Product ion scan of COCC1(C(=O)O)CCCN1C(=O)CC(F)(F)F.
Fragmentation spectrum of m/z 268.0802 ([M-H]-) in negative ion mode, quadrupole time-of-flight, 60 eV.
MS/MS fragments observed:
30-100%: 80.0507 [C5H6N-], 102.0348, 130.0291, 132.0449
5-30%: 76.0193, 82.0667 [C5H8N-], 89.9993, 104.0135, 104.0505, 108.9909 [C3F3O-], 150.0353
0-5%: 90.0337, 104.0253, 105.0330, 112.0198, 126.0352, 158.0802
